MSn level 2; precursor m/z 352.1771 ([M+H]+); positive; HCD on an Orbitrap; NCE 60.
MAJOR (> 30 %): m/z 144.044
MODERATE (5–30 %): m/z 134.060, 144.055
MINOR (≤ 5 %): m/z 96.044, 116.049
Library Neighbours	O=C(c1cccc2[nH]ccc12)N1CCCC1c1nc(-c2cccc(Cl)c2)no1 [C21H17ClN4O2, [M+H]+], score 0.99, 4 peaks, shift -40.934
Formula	C19H21N5O2
Precursor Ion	C19H22N5O2+
Fragments	144.055 C8H6N3+; 144.044 C9H6NO+; 134.060 C8H8NO+
Smiles	CN(C)c1cncc(OC2CCN(C(=O)c3ccc4[nH]ccc4c3)C2)n1
